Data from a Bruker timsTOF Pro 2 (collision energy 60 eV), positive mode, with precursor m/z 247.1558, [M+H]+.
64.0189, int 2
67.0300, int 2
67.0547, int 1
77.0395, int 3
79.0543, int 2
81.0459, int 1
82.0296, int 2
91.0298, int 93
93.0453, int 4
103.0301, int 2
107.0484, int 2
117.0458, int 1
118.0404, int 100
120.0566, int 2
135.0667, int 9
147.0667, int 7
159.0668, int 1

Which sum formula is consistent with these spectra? C13H18N4O. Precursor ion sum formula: C13H19N4O+. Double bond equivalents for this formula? 7. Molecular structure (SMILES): C(#N)c1ccc(NC(C)CC2CCOC2)nc1N. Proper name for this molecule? 2-amino-6-{[1-(oxolan-3-yl)propan-2-yl]amino}pyridine-3-carbonitrile.
